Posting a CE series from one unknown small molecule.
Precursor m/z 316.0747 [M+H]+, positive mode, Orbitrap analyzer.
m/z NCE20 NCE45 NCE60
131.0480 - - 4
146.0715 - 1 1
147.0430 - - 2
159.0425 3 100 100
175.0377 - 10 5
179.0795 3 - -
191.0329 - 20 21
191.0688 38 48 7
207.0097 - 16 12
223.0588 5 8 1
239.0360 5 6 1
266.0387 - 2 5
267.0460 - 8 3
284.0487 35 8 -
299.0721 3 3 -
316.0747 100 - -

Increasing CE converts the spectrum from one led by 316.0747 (C15H14N3O3S+) to one led by 159.0425 (C8H5N3O+).
Which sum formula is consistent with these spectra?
C15H13N3O3S
Proposed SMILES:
COC(=O)Nc1nc2ccc([S+]([O-])c3ccccc3)cc2[nH]1
